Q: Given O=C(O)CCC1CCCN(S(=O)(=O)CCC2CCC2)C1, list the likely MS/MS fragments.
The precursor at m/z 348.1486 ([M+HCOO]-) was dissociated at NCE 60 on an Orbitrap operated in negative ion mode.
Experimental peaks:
above 30% of base peak: [156.1023 [C8H14NO2-], 63.9619 [O2S-], 64.9697 [HO2S-]]
5-30%: [176.0744 [C7H14NO2S-], 147.0479 [C6H11O2S-], 79.9806 [H2NO2S-]]
below 5%: [44.9978 [CHO2-], 162.0586 [C6H12NO2S-]]
